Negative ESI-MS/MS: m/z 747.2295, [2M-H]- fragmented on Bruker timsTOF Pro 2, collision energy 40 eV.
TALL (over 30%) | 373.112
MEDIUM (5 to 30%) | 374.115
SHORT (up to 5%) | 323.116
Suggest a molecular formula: C18H16F2N4O3
